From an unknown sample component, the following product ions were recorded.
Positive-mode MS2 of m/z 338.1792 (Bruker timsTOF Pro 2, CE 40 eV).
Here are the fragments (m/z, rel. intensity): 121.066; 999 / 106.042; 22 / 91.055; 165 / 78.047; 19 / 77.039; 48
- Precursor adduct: [M+H]+
- State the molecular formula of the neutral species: C18H27NO3S
- functional_groups: amide; methoxy; benzene ring; long alkyl chain
- Report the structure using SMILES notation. COc1cccc(CS(=O)CC(=O)NC2CCCCCCC2)c1
- Which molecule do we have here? N-cyclooctyl-2-[(3-methoxyphenyl)methanesulfinyl]acetamide
